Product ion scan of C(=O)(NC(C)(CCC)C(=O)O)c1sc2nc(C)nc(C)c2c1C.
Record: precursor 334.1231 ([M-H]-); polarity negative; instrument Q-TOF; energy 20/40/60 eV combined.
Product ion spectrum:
+++ >30%: m/z 177.0493 / 334.1236
++ 5-30%: m/z 175.0339 / 247.1281 / 290.1340
+ <5%: m/z 188.0828
Ion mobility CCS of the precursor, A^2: 185.5
